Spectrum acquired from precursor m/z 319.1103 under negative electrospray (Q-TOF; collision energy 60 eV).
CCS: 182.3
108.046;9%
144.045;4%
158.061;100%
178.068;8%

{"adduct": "[M-H]-", "neutral_mass": "320.1172", "candidate_formulas": "C16H17FN2O4 (+1.1 ppm), C18H21ClO3 (-1.1 ppm), C12H16N8OS (+2.5 ppm), C17H13FN6 (-3.1 ppm), C13H24ClF3OS (-4.0 ppm); 57 CHNOPSFCl formulas within 10 ppm", "formula": "C16H17FN2O4", "fragments": "178.068 C10H9FNO-, 158.061 C10H8NO-, 144.045 C9H6NO-, 108.046 C6H6NO-", "smiles": "O=C(O)C1CCN(C(=O)c2cc(N3CCCC3=O)ccc2F)C1"}
